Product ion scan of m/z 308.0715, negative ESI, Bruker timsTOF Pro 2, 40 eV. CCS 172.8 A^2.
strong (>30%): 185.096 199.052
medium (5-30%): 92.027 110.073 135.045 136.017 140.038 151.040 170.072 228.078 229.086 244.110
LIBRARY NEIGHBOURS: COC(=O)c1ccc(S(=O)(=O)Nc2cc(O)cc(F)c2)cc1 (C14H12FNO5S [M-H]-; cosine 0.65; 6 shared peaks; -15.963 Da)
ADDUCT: [M-H]-
CANDIDATE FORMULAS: C13H15N3O4S (+1.5 ppm), C8H15F4N3O3S (+5.7 ppm), C7H17F2N3O6S (-5.9 ppm); 56 CHNOPSFCl formulas within 10 ppm
FORMULA: C13H15N3O4S
FRAGMENTS: 135.045 C8H7O2-, 110.073 C5H8N3-
GROUPS: ester; methoxy; sulfonamide; benzene ring; pyrazole
NAME: methyl 4-[(1,3-dimethyl-1H-pyrazol-5-yl)sulfamoyl]benzoate
SMILES: COC(=O)c1ccc(S(=O)(=O)Nc2cc(C)nn2C)cc1
